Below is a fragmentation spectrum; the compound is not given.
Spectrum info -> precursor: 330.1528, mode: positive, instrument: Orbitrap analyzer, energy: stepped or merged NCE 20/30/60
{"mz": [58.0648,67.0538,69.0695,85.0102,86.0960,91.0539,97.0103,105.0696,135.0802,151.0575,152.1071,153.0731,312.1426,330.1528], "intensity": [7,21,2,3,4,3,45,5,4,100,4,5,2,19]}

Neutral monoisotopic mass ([M+H]+): 330.1528 - 1.0073 = 329.1455 Da
5 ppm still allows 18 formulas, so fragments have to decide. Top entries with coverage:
C12H23N7S2 -0.3 ppm, 95%
C16H24FNO3S -1.7 ppm, 100%
C19H23NO2S +1.7 ppm, 100%
C14H24ClN5S +4.3 ppm, 95%
Candidate C19H23NO2S preferred (+1.7 ppm, RDBE 9); candidates such as C16H24FNO3S achieve the same coverage only with more heteroatom kinds.
Peak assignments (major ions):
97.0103 C5H5S+, loss of C14H19NO2
86.0960 C5H12N+, loss of C14H12O2S
67.0538 C5H7+, loss of C14H17NO2S
58.0648 C3H8N+, loss of C16H16O2S
Structure: c1cc(-c2ccc(S(=O)(=O)N3CCCCCC3)cc2)ccc1C (C19H23NO2S).
